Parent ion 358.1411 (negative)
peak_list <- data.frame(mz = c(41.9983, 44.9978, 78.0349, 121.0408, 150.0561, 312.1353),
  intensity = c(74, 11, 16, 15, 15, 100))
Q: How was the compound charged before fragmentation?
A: [M+HCOO]-
Q: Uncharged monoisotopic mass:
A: 313.1426
Q: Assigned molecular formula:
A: C17H19N3O3
Q: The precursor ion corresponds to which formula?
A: C18H20N3O5-
Q: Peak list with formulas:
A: 312.1353 C17H18N3O3-; 150.0561 C8H8NO2-; 121.0408 C6H5N2O-; 78.0349 C5H4N-; 41.9983 CNO-
Q: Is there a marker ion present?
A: 41.9983 = cyanate
Q: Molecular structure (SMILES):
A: C(CNC(=O)c1ccncc1)CNC(=O)c1cccc(OC)c1
Q: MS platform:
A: Orbitrap ID-X, MSn scans merged into one pseudo-MS2
Q: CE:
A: NCE 15/20/40/60 merged
